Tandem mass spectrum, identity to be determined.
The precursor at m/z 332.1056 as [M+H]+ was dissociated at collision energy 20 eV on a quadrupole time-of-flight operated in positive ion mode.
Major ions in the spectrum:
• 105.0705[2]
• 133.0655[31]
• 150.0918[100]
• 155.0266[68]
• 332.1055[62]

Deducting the [M+H]+ adduct from the precursor gives 332.1056 - 1.0073 = 331.0983 Da.
Formula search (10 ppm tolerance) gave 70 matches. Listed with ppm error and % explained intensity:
C13H15F2N3O5 +1.0 ppm, 100%
C18H18ClNO3 +2.4 ppm, 100%
C17H18NO4P +3.0 ppm, 100%
C9H17N9OS2 -4.3 ppm, 100%
Peak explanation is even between C18H18ClNO3 and C13H15F2N3O5. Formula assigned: C18H18ClNO3 (+2.4 ppm, RDBE 10).
Assign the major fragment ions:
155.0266 C8H8ClO+, loss of C10H11NO2
150.0918 C9H12NO+, loss of C9H7ClO2
133.0655 C9H9O+, loss of C9H10ClNO2
Assigned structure COc1ccc(Cl)cc1CC(=O)NC1COc2ccccc2C1; molecular formula C18H18ClNO3.
